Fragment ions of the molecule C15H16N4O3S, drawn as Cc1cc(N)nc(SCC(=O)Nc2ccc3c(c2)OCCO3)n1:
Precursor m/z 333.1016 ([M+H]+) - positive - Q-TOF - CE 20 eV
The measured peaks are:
**major (> 30 %)** 182.039 [C7H8N3OS+]
**moderate (5–30 %)** 154.044 [C6H8N3S+], 184.036, 333.102 [C15H17N4O3S+]
